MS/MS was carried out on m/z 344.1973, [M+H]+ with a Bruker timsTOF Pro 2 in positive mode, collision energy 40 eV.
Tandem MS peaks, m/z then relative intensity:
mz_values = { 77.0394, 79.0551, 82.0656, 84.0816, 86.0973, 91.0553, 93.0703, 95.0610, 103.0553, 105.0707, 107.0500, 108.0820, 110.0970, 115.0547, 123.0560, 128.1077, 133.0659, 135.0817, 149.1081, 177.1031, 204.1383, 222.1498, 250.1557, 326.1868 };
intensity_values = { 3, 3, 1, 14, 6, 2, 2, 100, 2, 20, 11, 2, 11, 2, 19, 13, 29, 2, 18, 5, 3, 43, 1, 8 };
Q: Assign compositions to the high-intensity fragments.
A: 222.1498 C13H20NO2+; 133.0659 C9H9O+; 128.1077 C7H14NO+; 123.0560 C6H7N2O+; 107.0500 C7H7O+; 105.0707 C8H9+; 95.0610 C5H7N2+; 84.0816 C5H10N+
Q: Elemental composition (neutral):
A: C19H25N3O3
Q: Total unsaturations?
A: 9
Q: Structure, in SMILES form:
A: Cc1cc(CC(=O)N2CC(COc3ccccc3)OC(C)(C)C2)n[nH]1
